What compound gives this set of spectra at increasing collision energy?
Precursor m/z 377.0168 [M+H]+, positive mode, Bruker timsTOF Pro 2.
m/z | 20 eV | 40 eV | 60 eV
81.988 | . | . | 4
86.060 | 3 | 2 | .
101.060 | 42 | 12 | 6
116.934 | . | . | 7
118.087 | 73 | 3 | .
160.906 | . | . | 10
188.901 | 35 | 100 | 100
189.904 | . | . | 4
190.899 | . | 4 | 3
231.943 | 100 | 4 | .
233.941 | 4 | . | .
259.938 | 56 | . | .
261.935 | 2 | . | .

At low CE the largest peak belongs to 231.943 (C7H7BrNOS+); by high CE, 188.901 (C5H2BrOS+) is largest.
- Formula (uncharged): C13H17BrN2O4S
- Structure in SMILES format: COC(=O)CCCNC(=O)C(C)NC(=O)c1ccc(Br)s1
